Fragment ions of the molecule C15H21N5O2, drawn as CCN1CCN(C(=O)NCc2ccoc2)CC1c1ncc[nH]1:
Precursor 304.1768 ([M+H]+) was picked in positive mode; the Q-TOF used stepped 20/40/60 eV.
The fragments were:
# tall (> 30 %)
111.092 [C6H11N2+], 112.100 [C6H12N2+], 113.108 [C6H13N2+], 155.106, 181.145 [C9H17N4+], 236.140 [C12H18N3O2+]
# medium (5–30 %)
69.045 [C3H5N2+], 81.034 [C5H5O+], 83.061 [C4H7N2+], 84.069 [C4H8N2+], 84.082 [C5H10N+], 97.077 [C5H9N2+], 304.178 [C15H22N5O2+]
# short (≤ 5 %)
96.069 [C5H8N2+], 99.092 [C5H11N2+], 193.134
